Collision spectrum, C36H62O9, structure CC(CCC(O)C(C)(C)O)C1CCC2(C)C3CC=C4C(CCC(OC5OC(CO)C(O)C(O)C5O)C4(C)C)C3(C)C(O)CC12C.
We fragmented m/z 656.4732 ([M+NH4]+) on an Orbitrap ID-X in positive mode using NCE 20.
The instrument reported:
#MZ|rel. int.|Annotation
423.362|0.45|C30H47O+
441.373|0.83|C30H49O2+
459.383|1.00|C30H51O3+
